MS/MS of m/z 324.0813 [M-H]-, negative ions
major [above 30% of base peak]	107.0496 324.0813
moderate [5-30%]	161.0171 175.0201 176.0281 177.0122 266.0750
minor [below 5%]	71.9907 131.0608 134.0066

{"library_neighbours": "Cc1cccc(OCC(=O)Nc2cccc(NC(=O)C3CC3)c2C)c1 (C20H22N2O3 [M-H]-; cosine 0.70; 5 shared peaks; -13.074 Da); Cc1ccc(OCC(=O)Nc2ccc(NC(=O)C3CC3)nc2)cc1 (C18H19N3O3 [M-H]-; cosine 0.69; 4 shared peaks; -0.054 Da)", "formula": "C17H15N3O2S", "precursor_ion": "C17H14N3O2S-", "groups": "amide, benzene ring, pyridine, thiazole", "smiles": "Cc1ccccc1OCC(=O)Nc1nc(-c2ccncc2)cs1", "instrument": "Orbitrap ID-X", "collision_energy": "merged NCE 20/45/60"}
